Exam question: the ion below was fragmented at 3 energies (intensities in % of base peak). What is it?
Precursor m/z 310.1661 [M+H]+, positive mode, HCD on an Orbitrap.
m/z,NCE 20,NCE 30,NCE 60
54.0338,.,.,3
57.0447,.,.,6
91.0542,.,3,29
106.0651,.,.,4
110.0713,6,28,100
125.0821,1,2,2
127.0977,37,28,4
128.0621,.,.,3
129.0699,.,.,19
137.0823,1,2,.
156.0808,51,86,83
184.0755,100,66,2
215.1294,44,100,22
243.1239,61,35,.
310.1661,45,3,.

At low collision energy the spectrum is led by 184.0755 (C12H10NO+); at high energy, 110.0713 (C5H8N3+) takes over.
Interpreted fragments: 243.1239 C13H15N4O+, 215.1294 C12H15N4+, 184.0755 C12H10NO+, 156.0808 C11H10N+, 127.0977 C5H11N4+, 110.0713 C5H8N3+, 91.0542 C7H7+. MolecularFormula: C17H19N5O. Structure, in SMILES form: c1ccn(C(C(=O)NCCc2ncn(C)n2)c2ccccc2)c1. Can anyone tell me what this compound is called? N-[2-(1-methyl-1H-1,2,4-triazol-3-yl)ethyl]-2-phenyl-2-(1H-pyrrol-1-yl)acetamide.
